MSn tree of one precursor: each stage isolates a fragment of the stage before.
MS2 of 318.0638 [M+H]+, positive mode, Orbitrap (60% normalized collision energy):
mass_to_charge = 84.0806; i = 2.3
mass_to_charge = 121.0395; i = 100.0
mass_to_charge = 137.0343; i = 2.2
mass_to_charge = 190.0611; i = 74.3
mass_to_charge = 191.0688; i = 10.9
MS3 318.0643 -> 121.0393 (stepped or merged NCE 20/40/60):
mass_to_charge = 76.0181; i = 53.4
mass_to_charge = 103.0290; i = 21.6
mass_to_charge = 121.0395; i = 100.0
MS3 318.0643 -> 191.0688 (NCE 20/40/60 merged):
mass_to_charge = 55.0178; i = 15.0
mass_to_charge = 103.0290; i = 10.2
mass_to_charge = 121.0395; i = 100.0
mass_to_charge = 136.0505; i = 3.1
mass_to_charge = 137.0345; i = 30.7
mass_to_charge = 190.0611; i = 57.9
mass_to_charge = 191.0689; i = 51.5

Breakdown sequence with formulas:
C15H13ClN3O3+ -(C6H4ClO)-> C9H9N3O2+
Q: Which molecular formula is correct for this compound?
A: C15H12ClN3O3
Q: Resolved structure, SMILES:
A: c1(-c2noc(C(C)Oc3cccc(Cl)c3)n2)ccc(=O)[nH]c1
